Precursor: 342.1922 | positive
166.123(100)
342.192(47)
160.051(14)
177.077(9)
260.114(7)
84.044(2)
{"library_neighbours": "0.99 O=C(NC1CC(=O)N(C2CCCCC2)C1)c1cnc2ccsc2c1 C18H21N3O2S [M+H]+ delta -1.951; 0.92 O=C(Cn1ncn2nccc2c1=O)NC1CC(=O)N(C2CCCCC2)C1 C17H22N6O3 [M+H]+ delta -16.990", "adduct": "[M+H]+", "formula": "C18H23N5O2", "fragments": "177.077 C8H9N4O+, 166.123 C10H16NO+, 160.051 C8H6N3O+", "groups": "amide; lactam; benzene ring", "smiles": "Cn1nnc2cc(C(=O)NC3CC(=O)N(C4CCCCC4)C3)ccc21", "instrument": "Orbitrap ID-X", "collision_energy": "NCE 15"}
